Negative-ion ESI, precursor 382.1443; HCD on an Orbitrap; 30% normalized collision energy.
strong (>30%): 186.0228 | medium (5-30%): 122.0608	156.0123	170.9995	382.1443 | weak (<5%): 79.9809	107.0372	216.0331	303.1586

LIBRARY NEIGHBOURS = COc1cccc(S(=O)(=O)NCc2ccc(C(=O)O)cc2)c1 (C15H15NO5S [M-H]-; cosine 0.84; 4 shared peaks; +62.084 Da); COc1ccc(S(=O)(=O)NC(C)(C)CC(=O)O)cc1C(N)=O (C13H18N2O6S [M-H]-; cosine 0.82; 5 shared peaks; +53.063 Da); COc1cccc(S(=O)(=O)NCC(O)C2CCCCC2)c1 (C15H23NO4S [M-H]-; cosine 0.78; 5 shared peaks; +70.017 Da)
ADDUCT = [M-H]-
CANDIDATE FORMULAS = C12H24Cl2FN9 (0.0 ppm), C17H25N3O5S (+0.2 ppm), C20H30ClNS2 (+2.0 ppm), C18H26NO6P (+4.7 ppm); 50 CHNOPSFCl formulas within 5 ppm
FORMULA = C17H25N3O5S
FRAGMENTS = 186.0228 C7H8NO3S-; 170.9995 C6H5NO3S-; 122.0608 C7H8NO-
CLASS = Benzenoids > Benzene and substituted derivatives > Benzenesulfonamides
SMILES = C=CCN1CCCC1CNC(=O)c1cc(S(N)(=O)=O)cc(OC)c1OC
NAME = Veralipride
